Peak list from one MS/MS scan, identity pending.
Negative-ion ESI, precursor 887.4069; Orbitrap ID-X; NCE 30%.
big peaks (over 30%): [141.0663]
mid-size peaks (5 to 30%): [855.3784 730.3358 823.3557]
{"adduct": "[M-H]-", "formula": "C49H54F2N8O6", "smiles": "COC(=O)NC(C(=O)N1CC2(CC2)CC1c1ncc(-c2ccc3c(c2)C(F)(F)c2cc(-c4ccc5nc(C6C7CCC(C7)N6C(=O)C(NC(=O)OC)C(C)C)[nH]c5c4)ccc2-3)[nH]1)C(C)C", "name": "Ledipasvir"}
